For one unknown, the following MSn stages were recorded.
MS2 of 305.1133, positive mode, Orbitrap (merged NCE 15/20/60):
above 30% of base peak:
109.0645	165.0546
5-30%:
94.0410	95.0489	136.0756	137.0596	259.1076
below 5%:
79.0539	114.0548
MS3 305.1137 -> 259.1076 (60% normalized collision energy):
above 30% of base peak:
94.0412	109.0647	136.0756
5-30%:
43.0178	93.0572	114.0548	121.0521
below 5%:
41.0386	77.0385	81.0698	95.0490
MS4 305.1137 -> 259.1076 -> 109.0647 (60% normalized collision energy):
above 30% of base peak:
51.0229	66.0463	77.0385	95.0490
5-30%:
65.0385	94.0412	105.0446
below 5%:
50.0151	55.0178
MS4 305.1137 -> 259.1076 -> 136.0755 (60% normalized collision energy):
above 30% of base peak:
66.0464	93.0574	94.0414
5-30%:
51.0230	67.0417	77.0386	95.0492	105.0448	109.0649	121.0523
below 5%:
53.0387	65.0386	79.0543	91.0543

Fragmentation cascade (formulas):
C15H17N2O5+ -(CH2O2)-> C14H15N2O3+ -(C7H6N2O2)-> C7H9O+
C15H17N2O5+ -(CH2O2)-> C14H15N2O3+ -(C6H5NO2)-> C8H10NO+
Q: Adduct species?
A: [M+H]+
Q: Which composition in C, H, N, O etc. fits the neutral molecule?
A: C15H16N2O5
Q: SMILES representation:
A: Cc1cc(CC(=O)NC(C(=O)O)c2ccc(OC)cc2)no1
